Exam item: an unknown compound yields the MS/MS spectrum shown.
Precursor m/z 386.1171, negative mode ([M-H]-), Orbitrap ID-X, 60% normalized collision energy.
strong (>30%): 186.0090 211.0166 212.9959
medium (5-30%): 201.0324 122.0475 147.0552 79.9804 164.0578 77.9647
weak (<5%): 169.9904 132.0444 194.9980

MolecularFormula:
C19H21N3O4S
Tentative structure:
COc1ccc(S(=O)(=O)NCCc2c[nH]c3ccccc23)cc1NC(C)=O
